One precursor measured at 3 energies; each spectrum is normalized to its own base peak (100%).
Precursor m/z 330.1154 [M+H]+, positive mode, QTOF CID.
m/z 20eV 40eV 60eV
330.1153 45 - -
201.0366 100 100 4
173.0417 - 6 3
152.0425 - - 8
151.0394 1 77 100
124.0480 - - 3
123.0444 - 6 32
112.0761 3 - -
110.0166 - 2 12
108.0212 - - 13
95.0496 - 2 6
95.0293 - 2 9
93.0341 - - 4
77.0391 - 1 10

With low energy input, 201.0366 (C9H7F2O3+) is the prominent product ion; with high energy input, 151.0394 (C8H7O3+) is.
Question: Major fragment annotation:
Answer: 201.0366 C9H7F2O3+, 151.0394 C8H7O3+, 123.0444 C7H7O2+, 77.0391 C6H5+
Question: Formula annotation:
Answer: C15H17F2NO5
Question: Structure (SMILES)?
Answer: COc1cc(C(=O)N2CCC(C(=O)O)CC2)ccc1OC(F)F
Question: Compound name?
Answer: 1-[4-(difluoromethoxy)-3-methoxybenzoyl]piperidine-4-carboxylic acid
